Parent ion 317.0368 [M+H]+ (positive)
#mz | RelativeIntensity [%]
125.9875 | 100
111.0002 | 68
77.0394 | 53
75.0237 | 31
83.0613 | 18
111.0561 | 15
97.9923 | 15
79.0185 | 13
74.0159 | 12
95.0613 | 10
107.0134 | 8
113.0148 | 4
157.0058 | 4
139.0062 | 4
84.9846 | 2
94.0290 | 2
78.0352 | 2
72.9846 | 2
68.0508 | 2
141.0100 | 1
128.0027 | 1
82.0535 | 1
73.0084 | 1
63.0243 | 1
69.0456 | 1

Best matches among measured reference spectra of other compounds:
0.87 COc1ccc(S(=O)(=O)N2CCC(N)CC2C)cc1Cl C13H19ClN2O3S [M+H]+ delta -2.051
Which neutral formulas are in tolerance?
C9H14ClFN2O5S (-0.2 ppm), C12H11Cl2FN4O (+0.4 ppm), C12H13ClN2O4S (+3.4 ppm), C7H13ClF4N2O3S (+7.5 ppm); 93 CHNOPSFCl formulas within 10 ppm
Formula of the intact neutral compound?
C12H13ClN2O4S
Annotated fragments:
111.0561 C5H7N2O+, 111.0002 C6H4Cl+, 95.0613 C5H7N2+, 83.0613 C4H7N2+, 79.0185 C5H3O+, 77.0394 C6H5+, 75.0237 C6H3+, 74.0159 C6H2+
Anything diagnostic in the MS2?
77.0394 = phenyl
What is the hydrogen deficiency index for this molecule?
7
Annotated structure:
COc1ccc(S(=O)(=O)NCCc2cnoc2)cc1Cl
Instrument:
Bruker timsTOF Pro 2
CE:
60 eV
